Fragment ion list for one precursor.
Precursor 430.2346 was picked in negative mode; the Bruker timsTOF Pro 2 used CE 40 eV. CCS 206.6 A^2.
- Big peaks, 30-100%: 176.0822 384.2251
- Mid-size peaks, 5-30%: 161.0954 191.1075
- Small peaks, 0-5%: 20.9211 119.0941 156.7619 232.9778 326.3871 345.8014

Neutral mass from [M+HCOO]-: 430.2346 - 44.9982 = 385.2364 Da.
10 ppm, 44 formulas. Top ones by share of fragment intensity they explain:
C22H31N3O3 -0.4 ppm, 96%
C18H27N9O +6.6 ppm, 96%
C20H28FN7 -6.8 ppm, 96%
Explained-intensity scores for C22H31N3O3 and C18H27N9O are indistinguishable; the molecular formula is C22H31N3O3 (-0.4 ppm, RDBE 9).
Which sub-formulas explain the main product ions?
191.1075 C12H15O2-, loss of C11H17N3O3
176.0822 C9H10N3O-, loss of C14H22O4
161.0954 C11H13O-, loss of C12H19N3O4
Which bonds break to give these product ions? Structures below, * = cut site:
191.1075 *C1(c2ccc(OC)cc2)CCOCC1
161.0954 *c1ccc(C2(*)CCOCC2)cc1
Record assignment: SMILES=COc1ccc(C2(CNC(=O)c3cn(C)nc3C(C)(C)C)CCOCC2)cc1; formula=C22H31N3O3
